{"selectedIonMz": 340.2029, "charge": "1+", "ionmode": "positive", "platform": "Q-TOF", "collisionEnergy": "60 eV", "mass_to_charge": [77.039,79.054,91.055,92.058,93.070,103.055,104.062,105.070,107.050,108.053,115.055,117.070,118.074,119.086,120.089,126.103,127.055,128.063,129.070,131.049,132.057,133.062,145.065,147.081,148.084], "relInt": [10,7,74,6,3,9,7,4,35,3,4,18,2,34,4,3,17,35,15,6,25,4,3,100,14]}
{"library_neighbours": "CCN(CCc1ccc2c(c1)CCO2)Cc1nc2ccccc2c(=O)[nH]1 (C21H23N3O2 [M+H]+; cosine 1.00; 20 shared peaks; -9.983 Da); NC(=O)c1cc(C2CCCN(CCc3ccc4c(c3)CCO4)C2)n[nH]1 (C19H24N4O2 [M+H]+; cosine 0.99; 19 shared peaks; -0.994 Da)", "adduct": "[M+H]+", "neutral_mass": "339.1947", "formula": "C20H25N3O2", "fragments": "147.081 C10H11O+, 128.063 C10H8+, 119.086 C9H11+, 107.050 C7H7O+, 91.055 C7H7+", "diagnostic_ions": "107.050 = hydroxybenzyl; 91.055 = benzyl/tropylium; 77.039 = phenyl", "smiles": "c1cc2c(cc1CCN1CCCC(c3noc(C4CC4)n3)C1)CCO2"}
